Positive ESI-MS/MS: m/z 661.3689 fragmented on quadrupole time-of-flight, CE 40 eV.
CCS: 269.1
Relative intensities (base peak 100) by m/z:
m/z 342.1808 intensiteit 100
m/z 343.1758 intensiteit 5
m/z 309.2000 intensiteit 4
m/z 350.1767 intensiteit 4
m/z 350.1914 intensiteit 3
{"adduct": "[2M+Na]+", "formula": "C17H25N3O3"}
